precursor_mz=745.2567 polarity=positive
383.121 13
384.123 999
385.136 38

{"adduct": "[2M+Na]+", "neutral_mass": "361.1326", "formula": "C19H20FNO5", "instrument": "Bruker timsTOF Pro 2", "collision_energy": "20 eV", "ccs": "261.7"}
